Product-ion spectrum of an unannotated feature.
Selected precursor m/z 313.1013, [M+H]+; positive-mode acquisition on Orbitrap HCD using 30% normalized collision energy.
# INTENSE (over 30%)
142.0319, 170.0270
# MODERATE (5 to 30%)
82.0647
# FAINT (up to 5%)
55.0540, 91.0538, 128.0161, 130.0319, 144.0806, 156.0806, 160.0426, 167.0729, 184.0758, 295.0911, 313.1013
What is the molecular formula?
C17H16N2O2S
Predicted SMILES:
c1(C)oc(SCC(=O)Nc2cccc3ccccc23)nc1C
Compound:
2-[(4,5-dimethyl-1,3-oxazol-2-yl)sulfanyl]-N-(1-naphthyl)acetamide
